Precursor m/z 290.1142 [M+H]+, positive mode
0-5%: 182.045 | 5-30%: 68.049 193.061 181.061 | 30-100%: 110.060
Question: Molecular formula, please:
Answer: C14H15N3O4
Question: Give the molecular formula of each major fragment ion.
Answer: 193.061 C9H9N2O3+; 110.060 C6H8NO+; 68.049 C4H6N+
Question: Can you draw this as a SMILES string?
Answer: Cc1nc(C(=O)NCc2c(C)noc2C)ccc1C(=O)O
Question: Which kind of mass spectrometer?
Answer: Orbitrap ID-X
Question: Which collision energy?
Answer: NCE 20%
